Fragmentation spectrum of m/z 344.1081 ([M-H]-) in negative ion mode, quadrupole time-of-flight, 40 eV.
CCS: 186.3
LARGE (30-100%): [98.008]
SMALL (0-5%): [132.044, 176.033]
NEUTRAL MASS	345.1147
CANDIDATE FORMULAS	C17H19N3O3S (+1.9 ppm), C11H22Cl2FN5O2 (+5.6 ppm), C12H23ClF2N3O2P (-8.9 ppm), C15H18F3N3OS (+9.0 ppm); 72 CHNOPSFCl formulas within 10 ppm
FORMULA	C17H19N3O3S
FRAGMENTS	98.008 C4H4NS-
SMILES	Cc1ncc(C(=O)Nc2ccc(C)c(C(=O)N3CCOCC3)c2)s1
